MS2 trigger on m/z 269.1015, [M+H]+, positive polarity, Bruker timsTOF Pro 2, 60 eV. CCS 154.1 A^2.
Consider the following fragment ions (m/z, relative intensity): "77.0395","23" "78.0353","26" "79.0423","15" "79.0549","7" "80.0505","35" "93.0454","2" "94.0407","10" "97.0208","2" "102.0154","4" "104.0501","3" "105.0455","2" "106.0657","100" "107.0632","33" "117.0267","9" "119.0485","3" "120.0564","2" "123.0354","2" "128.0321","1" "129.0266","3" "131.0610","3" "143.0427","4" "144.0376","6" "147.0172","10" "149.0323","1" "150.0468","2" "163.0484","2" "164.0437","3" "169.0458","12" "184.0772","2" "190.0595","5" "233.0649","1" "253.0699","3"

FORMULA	C12H11F3N4
SMILES	CC(Nc1nccc(C(F)(F)F)n1)c1cccnc1
